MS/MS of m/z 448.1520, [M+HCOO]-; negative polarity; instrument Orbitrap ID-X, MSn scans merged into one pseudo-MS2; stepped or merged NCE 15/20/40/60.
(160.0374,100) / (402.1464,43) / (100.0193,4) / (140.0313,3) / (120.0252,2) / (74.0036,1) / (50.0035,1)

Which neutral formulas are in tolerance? C16H35ClNO2PS2 (+0.6 ppm), C18H24F3N3O2S (-0.8 ppm), C11H24F3N9S2 (-2.5 ppm), C18H30ClN3OS2 (+4.7 ppm); 61 CHNOPSFCl formulas within 5 ppm
Which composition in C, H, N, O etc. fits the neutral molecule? C18H24F3N3O2S
Identify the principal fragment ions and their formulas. 402.1464 C18H23F3N3O2S-; 160.0374 C7H5F3N-; 140.0313 C7H4F2N-; 100.0193 C7H2N-
Q: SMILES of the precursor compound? O=C(NCC1(N2CCOCC2)CCSCC1)Nc1ccccc1C(F)(F)F
